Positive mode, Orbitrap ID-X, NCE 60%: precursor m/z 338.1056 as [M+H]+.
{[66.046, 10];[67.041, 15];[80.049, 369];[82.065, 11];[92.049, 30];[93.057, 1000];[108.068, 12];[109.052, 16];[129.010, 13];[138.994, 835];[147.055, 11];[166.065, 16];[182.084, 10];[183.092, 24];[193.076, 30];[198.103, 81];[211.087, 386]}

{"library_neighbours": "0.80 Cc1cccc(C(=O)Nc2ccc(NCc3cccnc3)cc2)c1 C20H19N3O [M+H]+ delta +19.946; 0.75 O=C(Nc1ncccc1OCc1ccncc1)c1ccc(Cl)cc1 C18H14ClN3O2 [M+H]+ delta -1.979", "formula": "C19H16ClN3O", "smiles": "O=C(Nc1cccc(NCc2ccncc2)c1)c1ccccc1Cl", "name": "2-chloro-N-{3-[(4-pyridinylmethyl)amino]phenyl}benzamide"}
